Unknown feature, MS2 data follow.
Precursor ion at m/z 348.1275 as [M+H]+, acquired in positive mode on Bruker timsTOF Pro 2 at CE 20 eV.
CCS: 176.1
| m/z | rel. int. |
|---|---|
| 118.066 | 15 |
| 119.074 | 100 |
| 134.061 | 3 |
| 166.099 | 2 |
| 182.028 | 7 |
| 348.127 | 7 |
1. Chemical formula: C18H21NO4S
2. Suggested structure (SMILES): c1(S(=O)(=O)N2CCc3ccccc32)cc(OCC)ccc1OCC
